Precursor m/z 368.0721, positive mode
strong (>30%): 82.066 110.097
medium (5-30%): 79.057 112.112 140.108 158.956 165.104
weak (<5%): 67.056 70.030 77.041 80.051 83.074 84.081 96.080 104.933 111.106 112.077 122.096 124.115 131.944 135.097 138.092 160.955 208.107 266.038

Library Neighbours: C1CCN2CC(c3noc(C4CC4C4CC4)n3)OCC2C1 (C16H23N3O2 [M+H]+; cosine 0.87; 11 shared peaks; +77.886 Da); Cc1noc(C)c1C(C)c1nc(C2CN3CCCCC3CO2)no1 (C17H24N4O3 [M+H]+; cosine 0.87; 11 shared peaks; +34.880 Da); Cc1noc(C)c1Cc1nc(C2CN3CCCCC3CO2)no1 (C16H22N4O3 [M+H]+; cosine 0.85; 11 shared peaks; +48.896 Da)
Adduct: [M+H]+
Formula: C14H18BrN5O2
Diagnostic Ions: 84.081 = tetrahydropyridinium (piperidine type)
Smiles: Brc1cnn(Cc2nc(C3CN4CCCCC4CO3)no2)c1
Instrument: Bruker timsTOF Pro 2
Collision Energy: 60 eV
Ccs: 185.9
